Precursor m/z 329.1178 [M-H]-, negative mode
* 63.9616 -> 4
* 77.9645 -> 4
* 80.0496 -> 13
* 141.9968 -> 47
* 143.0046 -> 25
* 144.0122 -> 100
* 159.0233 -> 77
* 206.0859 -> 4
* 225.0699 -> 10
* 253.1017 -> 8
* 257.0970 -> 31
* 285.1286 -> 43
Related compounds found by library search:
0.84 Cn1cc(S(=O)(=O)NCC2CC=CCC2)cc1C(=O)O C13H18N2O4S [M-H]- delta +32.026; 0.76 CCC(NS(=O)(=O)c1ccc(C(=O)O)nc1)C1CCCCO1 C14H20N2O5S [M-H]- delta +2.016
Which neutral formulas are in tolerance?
C14H22N2O5S (+0.4 ppm), C11H20F2N2O7 (+3.7 ppm), C10H15F5N6O (+7.0 ppm), C8H20F2N8S2 (+9.2 ppm), C9H20ClFN6O4 (+9.7 ppm); 66 CHNOPSFCl formulas within 10 ppm
Which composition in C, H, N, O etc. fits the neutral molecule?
C14H22N2O5S
Neutral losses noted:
CO2 (carbon dioxide) to 285.1286
Deduced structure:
COCC1(CCNS(=O)(=O)c2cc(C(=O)O)n(C)c2)CCC1
Which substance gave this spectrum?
4-({2-[1-(methoxymethyl)cyclobutyl]ethyl}sulfamoyl)-1-methyl-1H-pyrrole-2-carboxylic acid
Instrument:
Bruker timsTOF Pro 2
Which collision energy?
40 eV
Collision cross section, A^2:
176.9
